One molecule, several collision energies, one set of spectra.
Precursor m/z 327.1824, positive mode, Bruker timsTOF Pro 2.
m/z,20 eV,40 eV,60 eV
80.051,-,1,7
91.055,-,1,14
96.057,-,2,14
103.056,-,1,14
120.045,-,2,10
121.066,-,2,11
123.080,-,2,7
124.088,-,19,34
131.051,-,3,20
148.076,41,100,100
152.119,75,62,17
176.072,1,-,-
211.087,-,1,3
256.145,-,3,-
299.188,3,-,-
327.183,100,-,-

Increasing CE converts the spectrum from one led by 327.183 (C18H23N4O2+) to one led by 148.076 (C9H10NO+).
adduct	[M+H]+
fragments	152.119 C8H14N3+, 148.076 C9H10NO+, 131.051 C9H7O+, 124.088 C6H10N3+, 121.066 C8H9O+, 103.056 C8H7+, 91.055 C7H7+
formula	C18H22N4O2
smiles	CCn1nc(NC(=O)C2NCCOc3ccccc32)cc1C1CC1
